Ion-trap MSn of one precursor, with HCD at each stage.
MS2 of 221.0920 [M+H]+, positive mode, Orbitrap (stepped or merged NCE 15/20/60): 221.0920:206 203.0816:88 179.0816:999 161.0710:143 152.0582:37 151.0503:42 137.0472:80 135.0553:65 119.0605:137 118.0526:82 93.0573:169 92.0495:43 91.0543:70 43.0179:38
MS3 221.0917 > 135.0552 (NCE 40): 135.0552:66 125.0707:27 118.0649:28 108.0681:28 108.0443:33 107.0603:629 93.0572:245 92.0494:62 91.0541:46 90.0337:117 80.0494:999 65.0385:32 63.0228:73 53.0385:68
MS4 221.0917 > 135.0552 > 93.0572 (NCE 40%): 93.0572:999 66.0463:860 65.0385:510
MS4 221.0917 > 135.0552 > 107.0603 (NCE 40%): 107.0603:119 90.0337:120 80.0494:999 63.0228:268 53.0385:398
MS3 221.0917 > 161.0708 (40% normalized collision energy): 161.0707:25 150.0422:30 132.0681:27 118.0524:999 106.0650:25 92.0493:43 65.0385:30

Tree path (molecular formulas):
C11H13N2O3+ -(C4H6O2)-> C7H7N2O+ -(CNO)-> C6H7N+
C11H13N2O3+ -(C4H6O2)-> C7H7N2O+ -(CO)-> C6H7N2+
C11H13N2O3+ -(C2H4O2)-> C9H9N2O+
- Assigned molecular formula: C11H12N2O3
- Proposed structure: c1c(C(=O)O)ccc2c1NC(=O)CC(C)N2
